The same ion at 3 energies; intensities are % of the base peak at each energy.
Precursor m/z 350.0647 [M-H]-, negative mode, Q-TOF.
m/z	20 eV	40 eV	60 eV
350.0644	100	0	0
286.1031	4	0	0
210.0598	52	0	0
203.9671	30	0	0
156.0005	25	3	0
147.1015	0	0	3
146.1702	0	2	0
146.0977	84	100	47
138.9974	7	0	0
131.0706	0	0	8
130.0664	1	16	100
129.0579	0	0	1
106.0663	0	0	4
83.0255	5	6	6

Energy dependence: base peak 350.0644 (C15H16N3O3S2-) at low CE -> 130.0664 (C9H8N-) at high CE.
Assign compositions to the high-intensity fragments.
210.0598 C10H12NO2S-, 146.0977 C10H12N-, 130.0664 C9H8N-
Best-fit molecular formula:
C15H17N3O3S2
Which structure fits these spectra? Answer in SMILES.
CC(=O)Nc1ncc(S(=O)(=O)N2c3ccccc3CC2(C)C)s1
